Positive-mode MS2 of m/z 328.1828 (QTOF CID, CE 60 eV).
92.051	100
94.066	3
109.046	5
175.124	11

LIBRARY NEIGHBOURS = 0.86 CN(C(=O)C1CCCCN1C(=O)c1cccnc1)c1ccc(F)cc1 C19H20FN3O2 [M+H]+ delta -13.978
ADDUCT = [M+H]+
CANDIDATE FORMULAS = C21H26ClN (+0.4 ppm), C16H23F2N3O2 (-0.9 ppm), C19H22FN3O (+2.5 ppm), C13H24F3N3O3 (-4.4 ppm); 30 CHNOPSFCl formulas within 10 ppm
FORMULA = C19H22FN3O
FRAGMENTS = 109.046 C7H6F+
GROUPS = amide, tertiary amine, benzene ring, pyridine, piperidine, aryl fluoride
SMILES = O=C(NCc1ccc(F)cc1)C1CCCCN1Cc1cccnc1
NAME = N-[(4-fluorophenyl)methyl]-1-[(pyridin-3-yl)methyl]piperidine-2-carboxamide
